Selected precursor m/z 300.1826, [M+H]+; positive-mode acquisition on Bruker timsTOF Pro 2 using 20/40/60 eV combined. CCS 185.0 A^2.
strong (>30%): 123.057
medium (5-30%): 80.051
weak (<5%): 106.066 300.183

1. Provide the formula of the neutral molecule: C16H21N5O
2. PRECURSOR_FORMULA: C16H22N5O+
3. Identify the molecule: 1-(1,3-dimethyl-1H-pyrazole-4-carbonyl)-4-[(pyridin-4-yl)methyl]piperazine
4. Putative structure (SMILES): Cc1nn(C)cc1C(=O)N1CCN(Cc2ccncc2)CC1
